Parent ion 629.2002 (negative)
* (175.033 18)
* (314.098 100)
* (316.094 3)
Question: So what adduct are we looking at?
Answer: [2M-H]-
Question: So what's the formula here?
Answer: C16H17N3O2S
Question: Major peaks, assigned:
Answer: 175.033 C9H7N2S-
Question: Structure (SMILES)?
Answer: O=C(Nc1cc(-c2ccccc2)ns1)NC1C=CC(CO)C1
Question: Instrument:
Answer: Bruker timsTOF Pro 2
Question: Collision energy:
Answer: 20 eV
Question: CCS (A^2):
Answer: 250.9
